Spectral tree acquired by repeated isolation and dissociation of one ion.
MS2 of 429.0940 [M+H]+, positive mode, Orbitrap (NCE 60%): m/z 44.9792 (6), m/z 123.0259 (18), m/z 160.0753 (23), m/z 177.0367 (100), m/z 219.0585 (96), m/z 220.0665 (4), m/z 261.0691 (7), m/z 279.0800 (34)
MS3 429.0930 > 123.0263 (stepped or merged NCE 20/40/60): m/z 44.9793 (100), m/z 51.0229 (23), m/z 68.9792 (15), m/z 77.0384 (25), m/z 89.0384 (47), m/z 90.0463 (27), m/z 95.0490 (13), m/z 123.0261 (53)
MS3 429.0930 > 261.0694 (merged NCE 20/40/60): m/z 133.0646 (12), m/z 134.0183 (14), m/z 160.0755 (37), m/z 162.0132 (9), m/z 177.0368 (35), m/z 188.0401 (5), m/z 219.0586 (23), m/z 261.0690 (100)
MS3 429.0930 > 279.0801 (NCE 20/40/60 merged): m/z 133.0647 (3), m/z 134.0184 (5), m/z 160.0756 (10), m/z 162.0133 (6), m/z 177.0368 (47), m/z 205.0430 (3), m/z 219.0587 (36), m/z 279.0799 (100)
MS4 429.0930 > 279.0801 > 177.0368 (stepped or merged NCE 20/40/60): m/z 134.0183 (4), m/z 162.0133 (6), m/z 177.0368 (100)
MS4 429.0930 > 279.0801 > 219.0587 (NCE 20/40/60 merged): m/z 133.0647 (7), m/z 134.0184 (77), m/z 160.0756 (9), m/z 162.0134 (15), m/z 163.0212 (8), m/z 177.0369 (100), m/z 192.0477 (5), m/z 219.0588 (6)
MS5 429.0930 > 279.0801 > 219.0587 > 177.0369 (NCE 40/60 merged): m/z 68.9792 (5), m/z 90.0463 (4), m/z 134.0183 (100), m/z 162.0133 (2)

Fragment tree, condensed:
C21H21N2O4S2+ -(C14H14N2O4S)-> C7H7S+
C21H21N2O4S2+ -(C8H8O2S)-> C13H13N2O2S+
C21H21N2O4S2+ -(C8H6OS)-> C13H15N2O3S+ -(C2H4O2)-> C11H11N2OS+ -(CH2N2)-> C10H9OS+
Which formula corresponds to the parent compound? C21H20N2O4S2. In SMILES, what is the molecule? s1c(NC(=O)CSc2ccccc2)nc(-c2ccc(OC)cc2)c1CCC(=O)O.
